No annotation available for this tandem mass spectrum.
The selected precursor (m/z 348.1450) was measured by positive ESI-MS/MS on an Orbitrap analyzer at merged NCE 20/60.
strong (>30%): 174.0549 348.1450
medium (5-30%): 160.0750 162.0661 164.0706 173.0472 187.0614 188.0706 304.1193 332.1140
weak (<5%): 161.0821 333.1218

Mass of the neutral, [M+H]+ basis: 348.1450 - 1.0073 = 347.1377 Da
34 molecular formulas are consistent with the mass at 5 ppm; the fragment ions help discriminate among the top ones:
C19H17N5O2 -1.4 ppm, 100%
C10H19FN9O2P -1.8 ppm, 100%
C11H19ClFN9O -2.3 ppm, 97%
C13H22ClF4N3O -3.0 ppm, 79%
C16H18FN5O3 -4.7 ppm, 100%
Result: C19H17N5O2 (-1.4 ppm, RDBE 14). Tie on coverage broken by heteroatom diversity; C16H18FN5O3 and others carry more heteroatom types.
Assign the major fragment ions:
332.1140 C18H14N5O2+, loss of CH4
304.1193 C17H14N5O+, loss of C2H4O
188.0706 C11H10NO2+, loss of C8H8N4
187.0614 C9H7N4O+, loss of C10H11NO
174.0549 C10H8NO2+, loss of C9H10N4
173.0472 C10H7NO2+, loss of C9H11N4
160.0750 C10H10NO+, loss of C9H8N4O
Fragment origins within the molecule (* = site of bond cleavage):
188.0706 *C(=O)c1ccc2c(c1)C(C)(C)C(=O)N2
187.0614 *C(=O)Nc1ccc(-n2cnnc2)cc1
160.0750 *c1ccc2c(c1)C(C)(C)C(=O)N2
Solution: 3,3-dimethyl-2-oxo-N-[4-(4H-1,2,4-triazol-4-yl)phenyl]-2,3-dihydro-1H-indole-5-carboxamide (C19H17N5O2), SMILES CC1(C)C(=O)Nc2ccc(C(=O)Nc3ccc(-n4cnnc4)cc3)cc21.
